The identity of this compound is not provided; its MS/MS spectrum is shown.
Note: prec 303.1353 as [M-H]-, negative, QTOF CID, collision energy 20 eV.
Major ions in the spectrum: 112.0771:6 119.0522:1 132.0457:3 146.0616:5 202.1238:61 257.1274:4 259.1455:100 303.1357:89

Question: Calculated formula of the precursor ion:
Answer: C16H19N2O4-
Question: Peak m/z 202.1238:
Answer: C13H16NO-
Question: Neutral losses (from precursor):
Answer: CO2 (carbon dioxide) to 259.1455
Question: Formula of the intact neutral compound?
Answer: C16H20N2O4
Question: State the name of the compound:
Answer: 2-({4-[(cyclopentylformamido)methyl]phenyl}formamido)acetic acid
Question: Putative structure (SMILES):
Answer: O=C(O)CNC(=O)c1ccc(CNC(=O)C2CCCC2)cc1
